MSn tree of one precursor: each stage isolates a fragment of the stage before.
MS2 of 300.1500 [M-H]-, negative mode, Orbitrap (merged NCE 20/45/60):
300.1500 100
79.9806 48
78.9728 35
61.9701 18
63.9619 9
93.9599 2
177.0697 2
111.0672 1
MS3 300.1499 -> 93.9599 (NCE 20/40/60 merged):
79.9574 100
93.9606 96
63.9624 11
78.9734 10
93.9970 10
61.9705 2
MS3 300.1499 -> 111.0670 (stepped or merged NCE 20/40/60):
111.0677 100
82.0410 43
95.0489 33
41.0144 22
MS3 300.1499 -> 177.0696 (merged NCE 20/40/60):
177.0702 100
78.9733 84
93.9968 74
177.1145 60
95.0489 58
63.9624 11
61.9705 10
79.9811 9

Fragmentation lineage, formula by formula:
C12H22N5O2S- -(C8H15NO2S)-> C4H7N4-
C12H22N5O2S- -(C6H9N3)-> C6H13N2O2S-
{"formula": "C12H23N5O2S", "smiles": "S(N)(=O)(=O)CC1CCCCN1Cc1nnc(C)n1CC"}
